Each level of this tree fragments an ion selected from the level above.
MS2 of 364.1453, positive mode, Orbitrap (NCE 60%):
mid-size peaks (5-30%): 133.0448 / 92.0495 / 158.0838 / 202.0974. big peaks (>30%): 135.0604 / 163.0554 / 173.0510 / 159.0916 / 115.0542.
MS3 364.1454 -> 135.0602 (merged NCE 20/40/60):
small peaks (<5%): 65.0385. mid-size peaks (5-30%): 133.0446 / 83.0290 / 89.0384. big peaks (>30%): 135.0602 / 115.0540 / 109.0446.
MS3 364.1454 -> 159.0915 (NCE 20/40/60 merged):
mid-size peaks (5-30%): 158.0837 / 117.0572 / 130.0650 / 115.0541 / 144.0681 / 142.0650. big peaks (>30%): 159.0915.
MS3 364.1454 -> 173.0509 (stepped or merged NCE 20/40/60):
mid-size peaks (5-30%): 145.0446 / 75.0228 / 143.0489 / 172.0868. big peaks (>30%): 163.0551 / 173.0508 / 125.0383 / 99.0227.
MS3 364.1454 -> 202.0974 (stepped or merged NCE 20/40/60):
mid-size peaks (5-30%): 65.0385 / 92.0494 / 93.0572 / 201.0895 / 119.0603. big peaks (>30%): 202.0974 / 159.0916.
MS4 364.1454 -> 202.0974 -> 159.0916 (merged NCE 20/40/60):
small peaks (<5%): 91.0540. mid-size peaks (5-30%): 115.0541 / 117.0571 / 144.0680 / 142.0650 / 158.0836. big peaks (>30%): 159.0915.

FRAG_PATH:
C21H19FN3O2+ -(C12H11N3O2)-> C9H8F+
C21H19FN3O2+ -(C11H8FNO2)-> C10H11N2+
C21H19FN3O2+ -(C10H7FO)-> C11H12N3O+ -(CHNO)-> C10H11N2+
Which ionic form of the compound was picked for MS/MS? [M+H]+. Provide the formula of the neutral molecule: C21H18FN3O2. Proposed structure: Cc1ccnc(Oc2ccc(NC(=O)C3CC3c3ccc(F)cc3)cc2)n1. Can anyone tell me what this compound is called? 2-(4-fluorophenyl)-N-{4-[(4-methylpyrimidin-2-yl)oxy]phenyl}cyclopropane-1-carboxamide.
